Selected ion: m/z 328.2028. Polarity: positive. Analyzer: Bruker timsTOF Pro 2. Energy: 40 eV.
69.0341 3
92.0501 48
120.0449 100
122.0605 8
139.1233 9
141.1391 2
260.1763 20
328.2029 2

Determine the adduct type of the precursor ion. [M+H]+. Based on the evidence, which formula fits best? C19H25N3O2. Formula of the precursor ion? C19H26N3O2+. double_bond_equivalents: 9. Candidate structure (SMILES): Cc1ncccc1C(=O)N1CCC2CN(C(=O)C3CC3)CC2CC1.
